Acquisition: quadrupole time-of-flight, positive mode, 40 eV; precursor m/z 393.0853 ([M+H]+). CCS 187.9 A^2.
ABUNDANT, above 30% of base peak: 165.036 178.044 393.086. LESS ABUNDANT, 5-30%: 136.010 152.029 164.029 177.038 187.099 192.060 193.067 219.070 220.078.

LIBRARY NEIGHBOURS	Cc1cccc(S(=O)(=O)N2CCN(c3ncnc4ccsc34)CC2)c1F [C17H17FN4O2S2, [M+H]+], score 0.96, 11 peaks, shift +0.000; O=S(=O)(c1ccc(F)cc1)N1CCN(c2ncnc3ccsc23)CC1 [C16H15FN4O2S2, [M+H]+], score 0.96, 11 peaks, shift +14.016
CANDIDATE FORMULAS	C17H17FN4O2S2 (+0.8 ppm), C10H15F3N4O9 (-2.8 ppm), C17H20ClF2O4P (+6.2 ppm), C15H27Cl2FO2S2 (-8.5 ppm); 207 CHNOPSFCl formulas within 10 ppm
FORMULA	C17H17FN4O2S2
SMILES	Cc1ccc(S(=O)(=O)N2CCN(c3ncnc4ccsc34)CC2)cc1F
